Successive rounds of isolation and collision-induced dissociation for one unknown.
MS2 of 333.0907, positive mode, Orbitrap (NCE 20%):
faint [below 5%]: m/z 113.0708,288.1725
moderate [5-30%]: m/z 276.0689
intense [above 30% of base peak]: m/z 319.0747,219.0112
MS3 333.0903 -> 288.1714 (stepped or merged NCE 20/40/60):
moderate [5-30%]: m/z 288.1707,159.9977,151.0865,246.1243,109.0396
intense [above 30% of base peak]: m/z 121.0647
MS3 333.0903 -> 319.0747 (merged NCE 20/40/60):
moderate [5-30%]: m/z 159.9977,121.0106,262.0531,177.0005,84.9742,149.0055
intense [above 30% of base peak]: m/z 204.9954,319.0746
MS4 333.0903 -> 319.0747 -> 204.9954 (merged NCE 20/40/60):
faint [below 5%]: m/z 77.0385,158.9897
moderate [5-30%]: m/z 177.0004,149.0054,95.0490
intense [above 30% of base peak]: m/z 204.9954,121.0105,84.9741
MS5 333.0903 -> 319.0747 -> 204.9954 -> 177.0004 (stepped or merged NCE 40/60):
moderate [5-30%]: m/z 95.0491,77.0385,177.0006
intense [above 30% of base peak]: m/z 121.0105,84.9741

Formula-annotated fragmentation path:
C16H17N2O4S+ -(CH2)-> C15H15N2O4S+ -(C5H10N2O)-> C10H5O3S+ -(CO)-> C9H5O2S+
Adduct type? [M+H]+
From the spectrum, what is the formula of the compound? C16H16N2O4S
Best-matching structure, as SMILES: COC(=O)c1cccc2sc(C(=O)N3CC(=O)NC(C)C3)cc12
